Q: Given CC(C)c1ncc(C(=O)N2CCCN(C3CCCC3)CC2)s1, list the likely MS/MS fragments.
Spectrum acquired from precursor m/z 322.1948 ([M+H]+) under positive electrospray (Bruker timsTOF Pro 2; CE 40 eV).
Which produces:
83.991 / 4 <C3H2NS+>; 124.113 / 3 <C8H14N+>; 126.038 / 49 <C6H8NS+>; 154.033 / 100 <C7H8NOS+>; 211.091 / 26 <C10H15N2OS+>; 254.133 / 3 <C12H20N3OS+>
Collision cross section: 180.5
